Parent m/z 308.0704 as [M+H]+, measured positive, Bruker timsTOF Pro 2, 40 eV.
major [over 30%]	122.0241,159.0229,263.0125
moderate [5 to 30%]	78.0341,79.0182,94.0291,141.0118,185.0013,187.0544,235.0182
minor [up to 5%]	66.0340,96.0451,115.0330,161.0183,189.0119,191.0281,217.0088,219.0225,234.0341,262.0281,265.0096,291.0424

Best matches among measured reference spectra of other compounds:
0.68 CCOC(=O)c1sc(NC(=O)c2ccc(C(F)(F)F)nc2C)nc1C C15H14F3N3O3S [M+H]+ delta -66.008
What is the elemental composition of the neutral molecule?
C13H13N3O4S
2D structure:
CCOC(=O)c1sc(NC(=O)c2ccc(=O)[nH]c2)nc1C
